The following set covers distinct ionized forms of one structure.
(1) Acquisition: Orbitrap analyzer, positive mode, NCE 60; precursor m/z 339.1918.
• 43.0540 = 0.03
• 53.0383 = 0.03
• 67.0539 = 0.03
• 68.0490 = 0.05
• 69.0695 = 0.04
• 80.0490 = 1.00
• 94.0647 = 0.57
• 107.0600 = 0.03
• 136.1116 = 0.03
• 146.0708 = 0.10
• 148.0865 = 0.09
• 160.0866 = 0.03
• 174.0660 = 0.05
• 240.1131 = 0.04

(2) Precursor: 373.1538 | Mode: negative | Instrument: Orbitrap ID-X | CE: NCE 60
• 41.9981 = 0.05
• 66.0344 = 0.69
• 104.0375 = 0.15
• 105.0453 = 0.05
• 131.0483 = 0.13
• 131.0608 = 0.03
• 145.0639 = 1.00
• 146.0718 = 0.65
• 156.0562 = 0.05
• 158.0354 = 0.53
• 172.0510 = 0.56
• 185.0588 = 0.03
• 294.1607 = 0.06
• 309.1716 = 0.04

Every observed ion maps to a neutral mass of 338.1845 from 339.1918 as [M+H]+; 338.1844 from 373.1538 as [M+Cl]-.
formula	C18H22N6O
fragments	from the [M+H]+ precursor, 136.1116 C9H14N+, 94.0647 C6H8N+, 80.0490 C5H6N+, 69.0695 C5H9+, 68.0490 C4H6N+
smiles	Cc1nnnn1-c1cccc(NC(=O)C(CC(C)C)n2cccc2)c1
